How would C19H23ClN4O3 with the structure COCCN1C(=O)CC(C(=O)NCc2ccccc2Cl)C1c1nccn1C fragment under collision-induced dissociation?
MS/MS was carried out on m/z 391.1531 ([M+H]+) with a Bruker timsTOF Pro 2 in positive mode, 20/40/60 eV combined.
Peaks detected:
82.065 <39> [C5H8N+], 83.061 <90> [C4H7N2+], 110.061 <120> [C6H8NO+], 119.061 <48> [C7H7N2+], 121.077 <168> [C7H9N2+], 125.016 <170> [C7H6Cl+], 142.087 <62> [C7H12NO2+], 149.072 <136> [C8H9N2O+], 168.114 <58> [C8H14N3O+], 190.098 <44> [C10H12N3O+], 192.114 <78> [C10H14N3O+], 224.140 <98> [C11H18N3O2+], 250.119 <59> [C12H16N3O3+], 316.085 <80> [C16H15ClN3O2+], 359.128 <189> [C18H20ClN4O2+], 391.154 <999> [C19H24ClN4O3+]
